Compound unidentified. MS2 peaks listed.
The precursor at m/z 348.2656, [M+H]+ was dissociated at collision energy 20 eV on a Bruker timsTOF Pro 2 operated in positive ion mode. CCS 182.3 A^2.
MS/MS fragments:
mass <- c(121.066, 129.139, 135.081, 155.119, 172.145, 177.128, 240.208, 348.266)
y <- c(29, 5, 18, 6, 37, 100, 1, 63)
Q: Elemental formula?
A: C20H33N3O2
Q: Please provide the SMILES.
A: COc1ccccc1C(NC(=O)N1CCC(CN(C)C)C1)C(C)(C)C
